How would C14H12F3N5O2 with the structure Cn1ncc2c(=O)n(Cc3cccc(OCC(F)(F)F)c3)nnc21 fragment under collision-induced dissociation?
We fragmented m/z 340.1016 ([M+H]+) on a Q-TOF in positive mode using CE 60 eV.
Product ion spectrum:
77.0396, 11
78.0475, 60
83.0113, 4
91.0553, 70
106.0420, 18
107.0496, 38
109.0429, 5
189.0533, 100
Ion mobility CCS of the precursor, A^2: 170.6
